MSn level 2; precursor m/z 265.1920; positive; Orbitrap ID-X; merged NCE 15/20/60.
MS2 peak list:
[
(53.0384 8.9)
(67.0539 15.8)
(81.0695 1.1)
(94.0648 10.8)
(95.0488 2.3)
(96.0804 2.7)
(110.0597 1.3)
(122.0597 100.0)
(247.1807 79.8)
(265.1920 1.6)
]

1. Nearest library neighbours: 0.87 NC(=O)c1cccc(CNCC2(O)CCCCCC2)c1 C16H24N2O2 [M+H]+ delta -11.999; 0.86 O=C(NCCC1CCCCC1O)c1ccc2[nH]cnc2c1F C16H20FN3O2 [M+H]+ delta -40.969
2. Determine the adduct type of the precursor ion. [M+H]+
3. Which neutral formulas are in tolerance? C12H25FN2O3 (-0.7 ppm), C8H24N8S (+1.0 ppm), C14H29ClO2 (-3.3 ppm), C15H24N2O2 (+3.6 ppm); 5 CHNOPSFCl formulas within 5 ppm
4. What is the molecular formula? C15H24N2O2
5. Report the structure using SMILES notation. Cc1ccc(C(=O)NCC2(O)CCCCCC2)n1C
